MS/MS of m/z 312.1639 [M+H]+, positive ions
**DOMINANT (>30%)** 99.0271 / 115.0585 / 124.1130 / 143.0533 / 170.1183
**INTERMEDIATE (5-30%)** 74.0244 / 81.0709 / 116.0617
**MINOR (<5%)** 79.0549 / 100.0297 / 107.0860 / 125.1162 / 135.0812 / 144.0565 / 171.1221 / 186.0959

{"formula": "C16H25NO3S", "fragments": "170.1183 C9H16NO2+, 143.0533 C7H11OS+, 124.1130 C8H14N+, 115.0585 C6H11S+, 99.0271 C5H7S+", "smiles": "O=C(O)C1CC2CCCCC2N1C(=O)CC1CCSCC1", "instrument": "Bruker timsTOF Pro 2", "collision_energy": "40 eV", "ccs": "173.2"}
